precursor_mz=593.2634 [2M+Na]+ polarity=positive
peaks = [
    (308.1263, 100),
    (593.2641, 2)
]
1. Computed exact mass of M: 285.1365
2. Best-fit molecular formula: C17H19NO3
3. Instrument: Bruker timsTOF Pro 2
4. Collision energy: 20 eV
5. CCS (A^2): 237.4
